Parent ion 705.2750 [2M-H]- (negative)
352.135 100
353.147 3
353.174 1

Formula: C16H23N3O4S
Instrument: Bruker timsTOF Pro 2
Collision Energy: 20 eV
Ccs: 249.7
